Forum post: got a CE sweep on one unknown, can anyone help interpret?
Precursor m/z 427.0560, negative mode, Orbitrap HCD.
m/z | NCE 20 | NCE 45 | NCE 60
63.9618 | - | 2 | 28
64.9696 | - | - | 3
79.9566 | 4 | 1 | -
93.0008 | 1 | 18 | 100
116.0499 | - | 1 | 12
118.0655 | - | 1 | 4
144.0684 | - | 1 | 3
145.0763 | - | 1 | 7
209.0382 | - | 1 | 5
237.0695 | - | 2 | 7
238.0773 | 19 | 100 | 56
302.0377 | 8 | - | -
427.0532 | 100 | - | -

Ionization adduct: [M-H]-
Fragment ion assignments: 116.0499 C8H6N-; 93.0008 C2H5O2S-; 63.9618 O2S-
What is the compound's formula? C18H21ClN2O4S2
2D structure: O=S(=O)(CC)N1CCc2ccc(NS(=O)(=O)Cc3ccc(Cl)cc3)cc2C1
